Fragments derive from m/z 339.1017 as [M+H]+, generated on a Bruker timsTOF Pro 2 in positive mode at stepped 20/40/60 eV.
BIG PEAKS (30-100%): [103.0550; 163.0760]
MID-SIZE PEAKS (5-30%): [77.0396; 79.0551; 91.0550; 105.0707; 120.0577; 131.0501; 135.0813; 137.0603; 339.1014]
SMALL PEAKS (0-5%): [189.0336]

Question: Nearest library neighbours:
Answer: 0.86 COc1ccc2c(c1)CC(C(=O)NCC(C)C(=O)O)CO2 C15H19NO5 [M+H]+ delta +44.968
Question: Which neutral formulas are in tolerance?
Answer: C15H18N2O5S (+2.3 ppm), C13H12F6N4 (-6.5 ppm), C21H11FN4 (-7.0 ppm); 95 CHNOPSFCl formulas within 10 ppm
Question: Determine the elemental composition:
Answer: C15H18N2O5S
Question: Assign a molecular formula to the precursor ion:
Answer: C15H19N2O5S+
Question: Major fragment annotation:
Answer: 163.0760 C10H11O2+; 135.0813 C9H11O+; 131.0501 C9H7O+; 105.0707 C8H9+; 103.0550 C8H7+; 91.0550 C7H7+; 79.0551 C6H7+; 77.0396 C6H5+
Question: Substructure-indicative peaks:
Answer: 91.0550 = benzyl/tropylium, 77.0396 = phenyl
Question: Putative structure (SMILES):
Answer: COc1cccc2c1OCC(NS(=O)(=O)Cc1nocc1C)C2
